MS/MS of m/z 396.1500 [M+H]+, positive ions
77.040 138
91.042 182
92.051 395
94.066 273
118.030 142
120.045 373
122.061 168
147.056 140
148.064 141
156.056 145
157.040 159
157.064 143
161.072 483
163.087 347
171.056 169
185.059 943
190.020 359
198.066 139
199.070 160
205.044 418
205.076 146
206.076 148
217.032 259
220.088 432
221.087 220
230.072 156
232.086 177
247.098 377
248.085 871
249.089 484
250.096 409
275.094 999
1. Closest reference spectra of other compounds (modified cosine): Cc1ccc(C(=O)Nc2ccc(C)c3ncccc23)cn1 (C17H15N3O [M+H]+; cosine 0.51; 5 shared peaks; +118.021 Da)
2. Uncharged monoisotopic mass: 395.1416
3. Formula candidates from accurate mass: C15H24F2N3O5P (+1.4 ppm), C20H21N5O2S (+2.9 ppm), C12H20F3N9OS (-9.2 ppm); 129 CHNOPSFCl formulas within 10 ppm
4. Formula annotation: C20H21N5O2S
5. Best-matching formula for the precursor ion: C20H22N5O2S+
6. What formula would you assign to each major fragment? 275.094 C16H11N4O+, 161.072 C9H9N2O+, 92.051 C6H6N+
7. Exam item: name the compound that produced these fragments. N2,N2,6-trimethyl-N5-[4-(methylsulfanyl)-1-phenyl-1H-pyrazol-5-yl]pyridine-2,5-dicarboxamide
8. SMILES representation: CSc1cnn(-c2ccccc2)c1NC(=O)c1ccc(C(=O)N(C)C)nc1C
9. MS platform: Bruker timsTOF Pro 2
10. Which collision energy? 60 eV
11. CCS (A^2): 191.1
